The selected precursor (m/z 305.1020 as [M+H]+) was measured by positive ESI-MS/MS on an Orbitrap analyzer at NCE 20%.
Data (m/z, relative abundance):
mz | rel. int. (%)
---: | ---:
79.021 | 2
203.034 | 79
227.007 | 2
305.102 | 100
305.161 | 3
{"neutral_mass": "304.0947", "formula": "C16H16O6", "class": "Phenylpropanoids and polyketides > Coumarins and derivatives", "np_class": "Shikimates and Phenylpropanoids / Coumarins / Furocoumarins", "smiles": "CC(C)(O)C(O)COc1c2ccoc2cc2oc(=O)ccc12", "name": "Oxypeucedanin"}
